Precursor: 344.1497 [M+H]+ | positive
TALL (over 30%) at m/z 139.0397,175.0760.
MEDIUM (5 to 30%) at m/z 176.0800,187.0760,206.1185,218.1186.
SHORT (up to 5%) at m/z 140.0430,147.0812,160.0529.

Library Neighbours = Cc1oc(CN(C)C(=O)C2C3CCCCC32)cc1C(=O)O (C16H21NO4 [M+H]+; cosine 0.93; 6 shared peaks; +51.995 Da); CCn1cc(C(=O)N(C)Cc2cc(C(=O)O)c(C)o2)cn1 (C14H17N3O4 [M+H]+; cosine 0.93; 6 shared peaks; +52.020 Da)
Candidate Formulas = C19H21NO5 (+1.3 ppm), C13H22N5O4P (+4.3 ppm), C14H30ClNO2S2 (+5.2 ppm), C9H23Cl2N9O (+6.3 ppm), C12H21F4N5S (-8.6 ppm); 54 CHNOPSFCl formulas within 10 ppm
Formula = C19H21NO5
Fragments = 218.1186 C13H16NO2+; 206.1185 C12H16NO2+; 187.0760 C12H11O2+; 175.0760 C11H11O2+; 139.0397 C7H7O3+
Name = 5-({1-[2-(3-methoxyphenyl)cyclopropyl]-N-methylformamido}methyl)-2-methylfuran-3-carboxylic acid
Smiles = COc1cccc(C2CC2C(=O)N(C)Cc2cc(C(=O)O)c(C)o2)c1
Instrument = Bruker timsTOF Pro 2
Collision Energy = 20 eV
Ccs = 260.7
